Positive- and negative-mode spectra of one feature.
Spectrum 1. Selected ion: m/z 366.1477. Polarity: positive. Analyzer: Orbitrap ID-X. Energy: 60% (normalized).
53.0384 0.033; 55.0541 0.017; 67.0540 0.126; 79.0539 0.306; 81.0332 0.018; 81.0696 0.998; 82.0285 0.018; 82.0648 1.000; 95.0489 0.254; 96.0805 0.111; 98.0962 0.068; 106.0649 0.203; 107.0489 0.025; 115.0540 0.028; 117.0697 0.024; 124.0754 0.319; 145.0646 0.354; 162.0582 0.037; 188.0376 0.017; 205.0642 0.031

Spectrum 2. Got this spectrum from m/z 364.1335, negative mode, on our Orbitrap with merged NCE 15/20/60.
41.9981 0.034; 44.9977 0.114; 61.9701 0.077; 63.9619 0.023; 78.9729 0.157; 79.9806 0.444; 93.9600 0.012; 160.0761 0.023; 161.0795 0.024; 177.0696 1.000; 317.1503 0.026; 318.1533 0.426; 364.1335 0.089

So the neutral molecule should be 365.1404 from 366.1477 as [M+H]+; 365.1408 from 364.1335 as [M-H]-.
FORMULA	C17H23N3O4S
FRAGMENTS	from the [M-H]- precursor, 177.0696 C6H13N2O2S-; 79.9806 H2NO2S-; 78.9729 HNO2S-; 61.9701 NOS-; 41.9981 CNO-
SMILES	Cc1oc2ccccc2c1CNC(=O)N1CCC(CS(N)(=O)=O)CC1
